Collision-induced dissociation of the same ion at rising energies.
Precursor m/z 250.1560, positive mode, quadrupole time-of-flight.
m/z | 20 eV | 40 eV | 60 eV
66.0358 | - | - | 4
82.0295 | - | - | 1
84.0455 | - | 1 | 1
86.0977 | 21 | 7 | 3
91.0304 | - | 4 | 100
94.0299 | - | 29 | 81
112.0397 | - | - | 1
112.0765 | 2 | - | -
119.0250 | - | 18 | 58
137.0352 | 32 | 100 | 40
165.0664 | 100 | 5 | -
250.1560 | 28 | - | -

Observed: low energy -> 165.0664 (C8H9N2O2+) base peak; high energy -> 91.0304 (C5H3N2+) base peak.
{"adduct": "[M+H]+", "formula": "C13H19N3O2", "smiles": "c1(OCC)cccc(NC(=O)N(CC)C2CC2)n1"}
